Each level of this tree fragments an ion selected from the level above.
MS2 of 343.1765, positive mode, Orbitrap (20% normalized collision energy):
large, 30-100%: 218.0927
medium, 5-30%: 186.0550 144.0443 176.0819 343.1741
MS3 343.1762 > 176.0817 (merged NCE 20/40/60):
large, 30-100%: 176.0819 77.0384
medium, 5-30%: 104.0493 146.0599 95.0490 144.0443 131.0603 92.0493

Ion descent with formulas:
C18H23N4O3+ -(C9H13NO2)-> C9H10N3O+
{"adduct": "[M+H]+", "formula": "C18H22N4O3", "name": "N-cyclohexyl-2-[(5-methyl-3-phenylisoxazol-4-yl)carbonyl]hydrazinecarboxamide", "smiles": "c1ccccc1-c1noc(C)c1C(=O)NNC(=O)NC1CCCCC1"}
